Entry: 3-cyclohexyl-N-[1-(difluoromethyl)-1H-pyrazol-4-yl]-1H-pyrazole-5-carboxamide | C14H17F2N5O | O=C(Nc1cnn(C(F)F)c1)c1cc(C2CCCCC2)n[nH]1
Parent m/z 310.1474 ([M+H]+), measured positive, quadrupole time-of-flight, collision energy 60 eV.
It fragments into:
ProductMz    I(rel)       Annotation
--------------------------------------
177.103      100          C10H13N2O+
91.055       6
77.039       5
80.050       5
94.065       4
79.054       4
81.070       3            C6H9+
67.055       3            C5H7+
Collision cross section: 178.2
